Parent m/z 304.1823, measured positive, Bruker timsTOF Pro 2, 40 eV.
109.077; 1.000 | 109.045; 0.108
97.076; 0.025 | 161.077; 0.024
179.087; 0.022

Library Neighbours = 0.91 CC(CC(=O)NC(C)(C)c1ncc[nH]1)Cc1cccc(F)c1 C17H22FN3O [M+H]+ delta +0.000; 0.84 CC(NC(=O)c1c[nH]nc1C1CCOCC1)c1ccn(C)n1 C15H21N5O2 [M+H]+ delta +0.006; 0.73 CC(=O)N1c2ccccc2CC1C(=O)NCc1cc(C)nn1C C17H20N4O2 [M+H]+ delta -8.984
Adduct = [M+H]+
Candidate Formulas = C9H24ClF2N7 (+0.2 ppm), C17H22FN3O (+1.1 ppm), C14H23F2N3O2 (-2.7 ppm), C15H27FNO2P (-4.4 ppm), C16H27ClFNO (-4.9 ppm); 15 CHNOPSFCl formulas within 10 ppm
Formula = C17H22FN3O
Smiles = c1ccc(F)cc1CC(C)CC(=O)NCc1nc(C)c(C)[nH]1
